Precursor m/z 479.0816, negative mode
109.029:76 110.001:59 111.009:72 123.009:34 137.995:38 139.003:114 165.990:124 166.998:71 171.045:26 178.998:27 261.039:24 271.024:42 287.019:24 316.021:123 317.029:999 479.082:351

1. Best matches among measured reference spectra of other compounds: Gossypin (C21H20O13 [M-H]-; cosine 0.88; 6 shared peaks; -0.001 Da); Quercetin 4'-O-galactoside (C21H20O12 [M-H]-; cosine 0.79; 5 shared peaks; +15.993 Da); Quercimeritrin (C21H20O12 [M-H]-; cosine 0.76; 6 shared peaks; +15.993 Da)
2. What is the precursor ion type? [M-H]-
3. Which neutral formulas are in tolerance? C18H23ClF6N2S2 (-1.4 ppm), C13H15F3N10O5S (-2.3 ppm), C21H20O13 (-3.2 ppm); 238 CHNOPSFCl formulas within 5 ppm
4. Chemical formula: C21H20O13
5. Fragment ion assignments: 317.029 C15H9O8-; 316.021 C15H8O8-; 111.009 C5H3O3-; 110.001 C5H2O3-; 109.029 C6H5O2-
6. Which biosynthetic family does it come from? Shikimates and Phenylpropanoids / Flavonoids / Flavonols
7. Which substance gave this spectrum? Quercetagitrin
8. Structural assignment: O=c1c(O)c(-c2ccc(O)c(O)c2)oc2cc(OC3OC(CO)C(O)C(O)C3O)c(O)c(O)c12
9. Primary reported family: Asteraceae
10. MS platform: Orbitrap ID-X, MSn scans merged into one pseudo-MS2
11. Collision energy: NCE 20/30/40/60 merged
